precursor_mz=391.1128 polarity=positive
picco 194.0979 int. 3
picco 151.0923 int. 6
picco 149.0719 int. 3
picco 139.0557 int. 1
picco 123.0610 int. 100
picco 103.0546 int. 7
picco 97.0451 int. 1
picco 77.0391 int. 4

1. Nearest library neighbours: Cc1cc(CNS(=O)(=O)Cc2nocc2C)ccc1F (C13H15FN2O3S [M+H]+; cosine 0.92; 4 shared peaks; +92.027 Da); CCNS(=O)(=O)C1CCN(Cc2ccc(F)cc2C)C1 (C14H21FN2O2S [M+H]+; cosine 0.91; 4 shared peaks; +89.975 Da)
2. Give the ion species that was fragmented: [M+H]+
3. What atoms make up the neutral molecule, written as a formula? C19H19FN2O4S
4. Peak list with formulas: 123.0610 C8H8F+; 103.0546 C8H7+; 77.0391 C6H5+
5. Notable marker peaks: 77.0391 = phenyl
6. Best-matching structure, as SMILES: COc1ccc(-c2noc(C(C)S(=O)(=O)Cc3ccc(F)cc3C)n2)cc1
7. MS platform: Bruker timsTOF Pro 2
8. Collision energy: stepped 20/40/60 eV
9. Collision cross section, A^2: 181.2
